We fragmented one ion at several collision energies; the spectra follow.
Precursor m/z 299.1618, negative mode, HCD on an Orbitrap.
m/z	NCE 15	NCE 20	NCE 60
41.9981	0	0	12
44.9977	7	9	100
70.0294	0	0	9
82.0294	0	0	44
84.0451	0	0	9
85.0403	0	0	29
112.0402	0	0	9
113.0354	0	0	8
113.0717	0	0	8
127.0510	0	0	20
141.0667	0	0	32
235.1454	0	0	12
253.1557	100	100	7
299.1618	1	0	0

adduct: [M+HCOO]-
fragments: 253.1557 C13H21N2O3-; 235.1454 C13H19N2O2-; 141.0667 C6H9N2O2-; 127.0510 C5H7N2O2-; 85.0403 C3H5N2O-; 82.0294 C4H4NO-; 41.9981 CNO-
formula: C13H22N2O3
smiles: C1C(C)CCCC1(O)CNC(=O)C1CCC(=O)N1
